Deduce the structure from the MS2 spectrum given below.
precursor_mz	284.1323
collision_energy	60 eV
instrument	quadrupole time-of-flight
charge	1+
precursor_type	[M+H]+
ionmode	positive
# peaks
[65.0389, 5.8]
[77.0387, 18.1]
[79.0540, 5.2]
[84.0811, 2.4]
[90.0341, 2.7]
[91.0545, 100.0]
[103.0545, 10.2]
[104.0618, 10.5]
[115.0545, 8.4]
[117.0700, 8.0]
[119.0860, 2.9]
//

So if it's [M+H]+, the molecule itself is 284.1323 - 1.0073 = 283.1250 Da.
Formula: C14H21NO3S, +2.9 ppm, RDBE 5 (one of 19 candidates at 10 ppm).
Explaining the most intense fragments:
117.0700 C9H9+, loss of C5H13NO3S
104.0618 C8H8+, loss of C6H14NO3S
103.0545 C8H7+, loss of C6H15NO3S
91.0545 C7H7+, loss of C7H15NO3S; benzyl/tropylium
79.0540 C6H7+, loss of C8H15NO3S
77.0387 C6H5+, loss of C8H17NO3S; phenyl
65.0389 C5H5+, loss of C9H17NO3S
Product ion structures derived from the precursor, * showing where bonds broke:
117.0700 *c1ccc(C(C)C)cc1
79.0540 *c1ccc(*)cc1
77.0387 *c1ccc(*)cc1
Annotation: CC(C)c1ccc(S(=O)(=O)NCC2CCCO2)cc1, C14H21NO3S
